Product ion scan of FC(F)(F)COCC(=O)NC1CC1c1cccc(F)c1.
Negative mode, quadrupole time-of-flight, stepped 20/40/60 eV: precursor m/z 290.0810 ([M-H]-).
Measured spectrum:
-----
68.9961 : 25
79.0001 : 43
99.0064 : 22
160.0567 : 81
172.0561 : 23
174.0718 : 32
188.0521 : 100
190.0668 : 40
202.0673 : 69
208.0583 : 25
220.0581 : 17
230.0625 : 57
250.0686 : 18
270.0747 : 53
290.0814 : 70
-----
